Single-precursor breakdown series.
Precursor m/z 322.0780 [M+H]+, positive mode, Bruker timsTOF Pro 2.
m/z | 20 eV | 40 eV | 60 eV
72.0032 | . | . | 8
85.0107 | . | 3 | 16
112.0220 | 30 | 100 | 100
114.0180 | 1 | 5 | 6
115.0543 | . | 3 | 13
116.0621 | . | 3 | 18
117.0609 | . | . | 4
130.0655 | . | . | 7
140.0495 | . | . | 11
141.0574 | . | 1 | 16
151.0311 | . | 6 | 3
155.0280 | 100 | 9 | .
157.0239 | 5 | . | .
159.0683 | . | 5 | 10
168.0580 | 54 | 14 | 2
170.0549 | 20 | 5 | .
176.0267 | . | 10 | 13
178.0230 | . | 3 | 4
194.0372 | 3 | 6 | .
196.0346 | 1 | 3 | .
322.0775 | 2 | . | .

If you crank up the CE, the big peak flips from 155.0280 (C6H7N2OS+) to 112.0220 (C5H6NS+).
Question: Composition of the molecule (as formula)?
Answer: C15H16ClN3OS
Question: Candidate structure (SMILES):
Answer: Cc1cnc(CNC(=O)N2CCc3cc(Cl)ccc3C2)s1
